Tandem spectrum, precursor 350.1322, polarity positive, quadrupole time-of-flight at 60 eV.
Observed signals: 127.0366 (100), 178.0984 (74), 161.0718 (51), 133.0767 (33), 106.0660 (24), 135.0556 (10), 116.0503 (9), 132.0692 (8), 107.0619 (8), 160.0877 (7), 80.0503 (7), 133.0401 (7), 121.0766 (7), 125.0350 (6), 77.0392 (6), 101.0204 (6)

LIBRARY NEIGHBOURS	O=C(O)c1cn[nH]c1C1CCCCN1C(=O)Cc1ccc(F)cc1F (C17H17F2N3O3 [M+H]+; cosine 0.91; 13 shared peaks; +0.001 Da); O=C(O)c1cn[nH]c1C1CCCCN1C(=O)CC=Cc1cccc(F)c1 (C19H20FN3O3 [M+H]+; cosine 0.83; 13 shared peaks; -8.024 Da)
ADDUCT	[M+H]+
NEUTRAL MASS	349.1238
FORMULA	C17H17F2N3O3
SMILES	O=C(Cc1cccc(F)c1F)N1CCCCC1c1[nH]ncc1C(=O)O
